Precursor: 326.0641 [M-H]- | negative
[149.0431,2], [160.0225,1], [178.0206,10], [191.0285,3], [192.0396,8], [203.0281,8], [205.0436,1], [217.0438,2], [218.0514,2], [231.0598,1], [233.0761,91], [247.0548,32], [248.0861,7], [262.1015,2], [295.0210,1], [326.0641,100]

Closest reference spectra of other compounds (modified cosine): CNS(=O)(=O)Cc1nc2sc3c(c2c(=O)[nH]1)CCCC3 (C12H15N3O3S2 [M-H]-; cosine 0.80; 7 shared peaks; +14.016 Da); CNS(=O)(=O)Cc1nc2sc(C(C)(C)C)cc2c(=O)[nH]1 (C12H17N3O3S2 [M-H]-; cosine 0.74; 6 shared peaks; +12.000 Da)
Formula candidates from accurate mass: C13H17N3O3S2 (+0.7 ppm), C12H12F2N5O2P (+5.2 ppm), C16H8F3N5 (-5.5 ppm), C21H10FNO2 (+5.6 ppm), C7H13F4N3O7 (+7.4 ppm); 75 CHNOPSFCl formulas within 10 ppm
What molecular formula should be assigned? C13H17N3O3S2
Which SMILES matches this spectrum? CNS(=O)(=O)Cc1nc2sc3c(c2c(=O)[nH]1)CCCCC3
Instrument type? Bruker timsTOF Pro 2
Energy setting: stepped 20/40/60 eV
Collision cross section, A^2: 175.3
